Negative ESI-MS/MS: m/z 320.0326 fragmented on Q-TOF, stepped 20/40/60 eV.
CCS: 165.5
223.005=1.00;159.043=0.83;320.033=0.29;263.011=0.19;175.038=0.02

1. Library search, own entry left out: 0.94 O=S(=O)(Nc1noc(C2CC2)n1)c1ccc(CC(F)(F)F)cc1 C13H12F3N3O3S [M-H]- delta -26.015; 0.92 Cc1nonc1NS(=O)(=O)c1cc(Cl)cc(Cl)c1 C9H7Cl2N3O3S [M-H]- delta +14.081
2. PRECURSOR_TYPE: [M-H]-
3. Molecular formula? C11H10F3N3O3S
4. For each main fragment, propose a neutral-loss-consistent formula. 223.005 C8H6F3O2S-, 159.043 C8H6F3-
5. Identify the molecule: 4-methyl-N-(5-methyl-1,2,4-oxadiazol-3-yl)-3-(trifluoromethyl)benzene-1-sulfonamide
6. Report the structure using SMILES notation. Cc1nc(NS(=O)(=O)c2ccc(C)c(C(F)(F)F)c2)no1
